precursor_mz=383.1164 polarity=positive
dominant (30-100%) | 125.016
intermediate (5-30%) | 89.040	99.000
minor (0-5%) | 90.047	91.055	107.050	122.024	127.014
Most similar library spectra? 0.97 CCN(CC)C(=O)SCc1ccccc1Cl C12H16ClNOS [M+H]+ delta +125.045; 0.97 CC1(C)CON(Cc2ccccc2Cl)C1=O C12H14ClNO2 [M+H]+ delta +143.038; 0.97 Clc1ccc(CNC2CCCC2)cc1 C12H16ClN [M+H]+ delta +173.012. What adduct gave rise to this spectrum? [M+H]+. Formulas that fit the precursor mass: C15H22F3N2O2PS (-0.1 ppm), C16H16F2N4O5 (+0.6 ppm), C21H19ClN2O3 (+1.8 ppm), C16H25ClFO5P (-5.5 ppm), C10H23FN2O10S (+8.8 ppm); 157 CHNOPSFCl formulas within 10 ppm. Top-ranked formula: C21H19ClN2O3. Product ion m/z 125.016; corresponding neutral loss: C14H14N2O3. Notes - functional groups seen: amide; phenol; benzene ring; pyridine; aryl chloride. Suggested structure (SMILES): C(c1ccccc1Cl)n1cc(C(=O)N(C)Cc2ccc(O)cc2)ccc1=O. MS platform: Bruker timsTOF Pro 2. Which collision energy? 60 eV. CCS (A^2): 186.8.
